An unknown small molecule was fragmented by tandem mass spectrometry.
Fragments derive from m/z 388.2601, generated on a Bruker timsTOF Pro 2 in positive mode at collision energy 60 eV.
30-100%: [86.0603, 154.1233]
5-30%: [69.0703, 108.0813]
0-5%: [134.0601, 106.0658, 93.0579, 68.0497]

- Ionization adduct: [M+H]+
- What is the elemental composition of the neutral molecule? C22H33N3O3
- What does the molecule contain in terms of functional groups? amide; tertiary amine; benzene ring; morpholine
- SMILES: Cc1ccc(NC(=O)C2COCCN2CC2CCC2)cc1C(=O)N(C)C(C)C
